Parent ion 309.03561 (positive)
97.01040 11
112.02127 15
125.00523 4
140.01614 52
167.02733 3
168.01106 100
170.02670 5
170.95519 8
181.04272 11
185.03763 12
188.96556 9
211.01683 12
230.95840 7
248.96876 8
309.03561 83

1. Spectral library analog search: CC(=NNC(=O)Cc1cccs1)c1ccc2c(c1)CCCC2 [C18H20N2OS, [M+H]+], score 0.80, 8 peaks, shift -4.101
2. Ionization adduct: [M+H]+
3. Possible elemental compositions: C13H12N2O3S2 (-2.0 ppm), C6H15ClFN4O3PS (+2.7 ppm), C11H6F2N6OS (-2.8 ppm), C9H15ClF2O5S (-4.4 ppm); 43 CHNOPSFCl formulas within 5 ppm
4. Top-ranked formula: C13H12N2O3S2
5. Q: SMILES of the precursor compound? CC(=NNC(=O)Cc1cccs1)c1ccc(C(=O)O)s1
6. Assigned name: 5-[N-(2-thienylacetyl)ethanehydrazonoyl]-2-thiophenecarboxylic acid
7. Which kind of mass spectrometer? Orbitrap ID-X
8. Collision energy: 20% (normalized)
